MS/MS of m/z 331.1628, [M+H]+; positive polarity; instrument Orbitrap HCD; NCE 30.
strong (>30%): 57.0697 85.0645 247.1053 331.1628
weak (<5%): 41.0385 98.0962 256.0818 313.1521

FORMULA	C16H21F3N2O2
SMILES	FC(F)(F)c1ccc(N2CCOCC2)c(NC(=O)CC(C)C)c1
